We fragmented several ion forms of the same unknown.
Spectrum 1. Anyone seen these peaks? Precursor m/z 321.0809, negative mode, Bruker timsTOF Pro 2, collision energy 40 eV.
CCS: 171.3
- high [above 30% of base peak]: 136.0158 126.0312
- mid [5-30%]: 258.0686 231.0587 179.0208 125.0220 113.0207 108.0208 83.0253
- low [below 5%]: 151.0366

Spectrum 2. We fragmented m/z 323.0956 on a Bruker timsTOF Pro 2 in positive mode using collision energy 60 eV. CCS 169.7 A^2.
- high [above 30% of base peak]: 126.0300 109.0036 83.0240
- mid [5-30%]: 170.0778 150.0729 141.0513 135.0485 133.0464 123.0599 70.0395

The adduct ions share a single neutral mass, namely 322.0882 from 321.0809 as [M-H]-, 322.0883 from 323.0956 as [M+H]+.
formula	C14H12F2N4O3
fragments	from the [M-H]- precursor, 136.0158 C5H2N3O2-; 126.0312 C4H4N3O2-; 113.0207 C6H3F2-; 108.0208 C4H2N3O-; 83.0253 C3H3N2O-
smiles	c1(=O)[nH]c(C(=O)N2CCc3c(F)ccc(F)c3C2)c(N)c(=O)[nH]1
